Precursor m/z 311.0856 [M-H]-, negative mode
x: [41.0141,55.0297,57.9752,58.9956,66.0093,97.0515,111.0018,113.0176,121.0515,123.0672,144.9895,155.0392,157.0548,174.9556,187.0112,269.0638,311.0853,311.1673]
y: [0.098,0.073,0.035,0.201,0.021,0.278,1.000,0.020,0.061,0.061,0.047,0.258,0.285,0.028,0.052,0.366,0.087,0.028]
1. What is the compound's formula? C10H16N8S2
2. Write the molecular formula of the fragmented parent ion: C10H15N8S2-
3. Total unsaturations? 7
4. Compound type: Organoheterocyclic compounds > Azoles > Thiazoles
5. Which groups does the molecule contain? nitrile, guanidine, thioether, thiazole
6. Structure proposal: N(CCSCc1csc(N=C(N)N)n1)C(=NC)NC#N
7. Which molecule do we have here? Tiotidine
8. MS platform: Orbitrap ID-X
9. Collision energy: NCE 15/20/60 merged
